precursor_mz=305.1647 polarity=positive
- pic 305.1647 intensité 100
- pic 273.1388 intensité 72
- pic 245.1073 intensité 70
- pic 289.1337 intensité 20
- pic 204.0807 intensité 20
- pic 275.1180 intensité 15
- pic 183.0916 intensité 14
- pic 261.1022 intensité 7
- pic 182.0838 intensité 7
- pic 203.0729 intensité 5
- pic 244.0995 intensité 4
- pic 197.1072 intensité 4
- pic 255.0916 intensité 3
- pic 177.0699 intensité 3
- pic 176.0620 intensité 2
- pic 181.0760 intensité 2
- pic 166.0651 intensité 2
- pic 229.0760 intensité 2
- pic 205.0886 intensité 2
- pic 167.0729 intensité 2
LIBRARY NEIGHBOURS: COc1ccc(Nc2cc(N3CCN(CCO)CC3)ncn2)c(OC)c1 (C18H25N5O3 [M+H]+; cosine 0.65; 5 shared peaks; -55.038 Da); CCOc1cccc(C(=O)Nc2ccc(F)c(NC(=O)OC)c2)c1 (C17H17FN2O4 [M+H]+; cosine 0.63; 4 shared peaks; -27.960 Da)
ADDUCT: [M+H]+
FORMULA: C20H20N2O
PRECURSOR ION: C20H21N2O+
NEUTRAL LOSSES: CH4O (methanol) to 273.1388
SMILES: c1ccc(OC)c(Nc2c3c(nc4ccccc24)CCCC3)c1
INSTRUMENT: Orbitrap ID-X, MSn scans merged into one pseudo-MS2
COLLISION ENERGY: merged NCE 20/40/60
